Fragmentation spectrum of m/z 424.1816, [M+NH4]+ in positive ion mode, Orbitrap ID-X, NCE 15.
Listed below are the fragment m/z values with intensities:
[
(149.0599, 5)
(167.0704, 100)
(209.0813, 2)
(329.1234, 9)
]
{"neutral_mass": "406.1475", "formula": "C17H26O11", "np_class": "Terpenoids; Monoterpenoids", "smiles": "CC(=O)OC1(C)CC(O)C2(O)C=COC(OC3OC(CO)C(O)C(O)C3O)C12", "name": "8-O-Acetylharpagide", "main_family": "Lamiaceae"}
